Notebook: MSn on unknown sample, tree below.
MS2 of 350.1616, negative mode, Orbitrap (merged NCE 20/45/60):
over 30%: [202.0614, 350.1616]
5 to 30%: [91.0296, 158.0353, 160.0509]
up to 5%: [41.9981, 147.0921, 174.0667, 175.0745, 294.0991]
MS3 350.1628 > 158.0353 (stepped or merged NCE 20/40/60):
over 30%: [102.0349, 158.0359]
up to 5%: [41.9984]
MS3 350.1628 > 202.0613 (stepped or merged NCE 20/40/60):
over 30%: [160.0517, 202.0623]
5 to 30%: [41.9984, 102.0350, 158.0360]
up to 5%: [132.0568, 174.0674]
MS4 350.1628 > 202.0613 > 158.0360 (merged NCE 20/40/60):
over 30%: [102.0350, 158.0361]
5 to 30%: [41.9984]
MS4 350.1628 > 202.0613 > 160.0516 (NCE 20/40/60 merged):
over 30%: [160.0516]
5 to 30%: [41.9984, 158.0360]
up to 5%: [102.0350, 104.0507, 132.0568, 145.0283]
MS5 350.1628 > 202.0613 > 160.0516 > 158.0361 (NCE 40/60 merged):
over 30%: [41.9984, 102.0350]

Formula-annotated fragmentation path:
C19H20N5O2- -(C11H16N2O)-> C8H4N3O-
C19H20N5O2- -(C9H12N2)-> C10H8N3O2- -(C2H4O)-> C8H4N3O-
C19H20N5O2- -(C9H12N2)-> C10H8N3O2- -(C2H2O)-> C8H6N3O- -(H2)-> C8H4N3O-
What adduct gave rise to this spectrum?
[M-H]-
Chemical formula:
C19H21N5O2
Molecular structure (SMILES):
Cc1ccc(-c2[nH]nc(NC(=O)c3ccc(NCC4CC4)nc3)c2C)o1
What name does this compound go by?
6-[(cyclopropylmethyl)amino]-N-[4-methyl-3-(5-methylfuran-2-yl)-1H-pyrazol-5-yl]pyridine-3-carboxamide
